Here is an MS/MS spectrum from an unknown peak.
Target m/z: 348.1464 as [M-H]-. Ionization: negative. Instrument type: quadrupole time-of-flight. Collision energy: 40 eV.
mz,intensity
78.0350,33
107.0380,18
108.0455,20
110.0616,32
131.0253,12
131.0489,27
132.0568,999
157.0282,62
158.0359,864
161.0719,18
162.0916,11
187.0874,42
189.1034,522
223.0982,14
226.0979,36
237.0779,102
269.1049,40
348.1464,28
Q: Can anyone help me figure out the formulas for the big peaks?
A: 269.1049 C14H13N4O2-, 237.0779 C13H9N4O-, 226.0979 C13H12N3O-, 189.1034 C11H13N2O-, 187.0874 C11H11N2O-, 158.0359 C8H4N3O-, 132.0568 C7H6N3-, 78.0350 C5H4N-
Q: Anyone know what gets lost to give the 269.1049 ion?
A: C5H5N
Q: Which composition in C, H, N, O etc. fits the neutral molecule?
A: C19H19N5O2
Q: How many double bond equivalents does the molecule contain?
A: 13
Q: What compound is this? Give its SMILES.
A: O=C(Nc1cccc2cn[nH]c12)C1CCCCN1C(=O)c1cccnc1
Q: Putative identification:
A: N-(1H-indazol-7-yl)-1-(pyridine-3-carbonyl)piperidine-2-carboxamide
